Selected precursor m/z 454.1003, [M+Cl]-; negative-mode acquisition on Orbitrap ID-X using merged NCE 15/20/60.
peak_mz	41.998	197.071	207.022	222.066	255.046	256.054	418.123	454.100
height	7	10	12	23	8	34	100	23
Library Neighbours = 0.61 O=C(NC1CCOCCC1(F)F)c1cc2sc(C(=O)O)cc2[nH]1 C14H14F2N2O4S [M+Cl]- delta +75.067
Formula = C23H21N3O3S
Diagnostic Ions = 41.998 = cyanate
Rdbe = 15
Smiles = COc1cccc(CCC(=O)Nc2ccc3c(c2)Sc2ncccc2C(=O)N3C)c1
